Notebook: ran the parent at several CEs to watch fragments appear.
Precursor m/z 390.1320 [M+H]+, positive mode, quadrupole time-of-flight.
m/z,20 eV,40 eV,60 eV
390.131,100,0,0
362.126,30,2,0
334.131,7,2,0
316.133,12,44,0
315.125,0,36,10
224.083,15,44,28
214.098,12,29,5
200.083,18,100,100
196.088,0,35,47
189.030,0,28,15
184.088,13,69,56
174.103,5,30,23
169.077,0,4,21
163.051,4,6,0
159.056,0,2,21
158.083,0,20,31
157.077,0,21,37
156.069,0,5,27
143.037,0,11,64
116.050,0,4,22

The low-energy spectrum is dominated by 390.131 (C19H16N7O3+), the high-energy spectrum by 200.083 (C11H10N3O+).
{"fragments": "316.133 C17H14N7+, 200.083 C11H10N3O+, 184.088 C11H10N3+, 174.103 C10H12N3+, 157.077 C10H9N2+, 156.069 C10H8N2+, 143.037 C7H3N4+, 116.050 C8H6N+", "formula": "C19H15N7O3", "name": "N-[5-(1H-imidazol-2-yl)-2-methylphenyl]-1-(3-nitrophenyl)-1H-1,2,3-triazole-4-carboxamide", "smiles": "Cc1ccc(-c2ncc[nH]2)cc1NC(=O)c1cn(-c2cccc([N+](=O)[O-])c2)nn1"}
